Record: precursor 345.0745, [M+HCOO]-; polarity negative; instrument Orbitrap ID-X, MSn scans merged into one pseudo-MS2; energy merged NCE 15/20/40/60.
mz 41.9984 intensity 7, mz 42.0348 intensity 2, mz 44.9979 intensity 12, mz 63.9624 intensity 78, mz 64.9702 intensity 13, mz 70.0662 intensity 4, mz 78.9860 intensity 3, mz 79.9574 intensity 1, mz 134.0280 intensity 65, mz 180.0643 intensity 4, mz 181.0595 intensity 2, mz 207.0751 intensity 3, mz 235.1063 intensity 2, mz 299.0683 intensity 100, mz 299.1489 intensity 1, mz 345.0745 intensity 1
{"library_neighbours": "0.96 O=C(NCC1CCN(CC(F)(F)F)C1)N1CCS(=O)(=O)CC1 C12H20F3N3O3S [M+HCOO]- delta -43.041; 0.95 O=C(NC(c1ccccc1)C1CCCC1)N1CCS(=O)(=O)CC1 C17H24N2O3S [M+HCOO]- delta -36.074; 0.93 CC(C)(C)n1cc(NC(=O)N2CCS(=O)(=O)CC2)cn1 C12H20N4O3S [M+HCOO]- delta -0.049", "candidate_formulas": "C8H10ClFN10 (+0.2 ppm), C10H13ClF4N4 (-0.6 ppm), C10H15F3N2O3S (+2.5 ppm), C10H18FO7P (-3.7 ppm), C11H18ClFO6 (-4.3 ppm); 29 CHNOPSFCl formulas within 5 ppm", "formula": "C10H15F3N2O3S", "precursor_ion": "C11H16F3N2O5S-", "diagnostic_ions": "41.9984 = cyanate", "groups": "sulfone; urea; trifluoromethyl", "smiles": "O=C(NCC1(C(F)(F)F)CC1)N1CCS(=O)(=O)CC1"}
